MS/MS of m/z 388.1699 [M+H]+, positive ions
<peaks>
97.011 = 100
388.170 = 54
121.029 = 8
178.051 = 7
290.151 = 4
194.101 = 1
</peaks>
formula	C20H25N3O3S
fragments	290.151 C15H20N3O3+; 178.051 C9H8NO3+; 121.029 C7H5O2+; 97.011 C5H5S+
name	4-(carbamoylmethoxy)-N-({1-[(thiophen-2-yl)methyl]piperidin-4-yl}methyl)benzamide
smiles	NC(=O)COc1ccc(C(=O)NCC2CCN(Cc3cccs3)CC2)cc1
instrument	Bruker timsTOF Pro 2
collision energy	20/40/60 eV combined
ccs	199.9
